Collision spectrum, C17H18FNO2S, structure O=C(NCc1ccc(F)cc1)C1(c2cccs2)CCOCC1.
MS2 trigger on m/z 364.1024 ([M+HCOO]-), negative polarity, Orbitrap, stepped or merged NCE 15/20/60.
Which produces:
318.0969 100
165.0372 9
44.9976 91
